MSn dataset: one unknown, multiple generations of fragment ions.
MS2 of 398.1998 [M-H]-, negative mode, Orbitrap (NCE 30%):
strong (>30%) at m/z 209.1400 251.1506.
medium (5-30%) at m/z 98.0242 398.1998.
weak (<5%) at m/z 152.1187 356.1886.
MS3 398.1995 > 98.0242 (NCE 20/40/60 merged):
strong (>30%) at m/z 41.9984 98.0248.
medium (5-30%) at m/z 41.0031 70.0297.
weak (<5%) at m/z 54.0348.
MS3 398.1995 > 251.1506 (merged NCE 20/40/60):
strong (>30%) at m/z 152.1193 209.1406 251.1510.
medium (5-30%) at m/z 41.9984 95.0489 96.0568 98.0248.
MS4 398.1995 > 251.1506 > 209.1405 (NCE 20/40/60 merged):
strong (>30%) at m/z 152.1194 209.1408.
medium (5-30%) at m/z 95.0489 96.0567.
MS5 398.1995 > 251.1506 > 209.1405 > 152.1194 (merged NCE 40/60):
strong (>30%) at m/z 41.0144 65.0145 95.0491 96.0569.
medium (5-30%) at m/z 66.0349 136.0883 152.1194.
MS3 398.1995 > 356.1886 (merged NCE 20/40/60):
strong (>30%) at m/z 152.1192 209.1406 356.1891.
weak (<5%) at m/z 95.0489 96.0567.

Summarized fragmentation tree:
C21H25FN5O2- -(C17H21FN4)-> C4H4NO2-
C21H25FN5O2- -(C9H6FN)-> C12H19N4O2- -(C2H2O)-> C10H17N4O- -(C2H3NO)-> C8H14N3-
C21H25FN5O2- -(C2H2O)-> C19H23FN5O-
FORMULA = C21H26FN5O2
NAME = N-[3-(2,2-dimethylpropyl)-1H-pyrazol-5-yl]-2-acetamido-3-(6-fluoro-1H-indol-3-yl)propanamide
SMILES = CC(=O)NC(Cc1c[nH]c2cc(F)ccc12)C(=O)Nc1cc(CC(C)(C)C)[nH]n1
